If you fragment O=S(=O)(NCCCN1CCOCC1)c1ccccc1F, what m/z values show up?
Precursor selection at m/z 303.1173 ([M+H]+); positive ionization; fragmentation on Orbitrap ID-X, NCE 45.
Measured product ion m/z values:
dominant, above 30% of base peak: 100.076 128.107 158.991 188.018 303.118 | intermediate, 5-30%: 88.076 102.091 216.049
